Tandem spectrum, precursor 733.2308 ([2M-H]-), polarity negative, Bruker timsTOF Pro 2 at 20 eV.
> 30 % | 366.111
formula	C18H22ClNO5
precursor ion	C36H43Cl2N2O10-
fragments	366.111 C18H21ClNO5-
